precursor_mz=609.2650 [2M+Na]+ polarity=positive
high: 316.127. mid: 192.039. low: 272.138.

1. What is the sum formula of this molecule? C14H19N3O4
2. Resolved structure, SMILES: Cc1nn(CC(=O)N2CC3(CCCO3)C2C2CC2)c(=O)o1
3. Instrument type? Bruker timsTOF Pro 2
4. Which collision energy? 20/40/60 eV combined
5. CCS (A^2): 247.2
